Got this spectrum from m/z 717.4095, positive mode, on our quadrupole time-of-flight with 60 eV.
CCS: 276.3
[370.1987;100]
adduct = [2M+Na]+
formula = C20H29NO4
fragments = 370.1987 C20H29NNaO4+
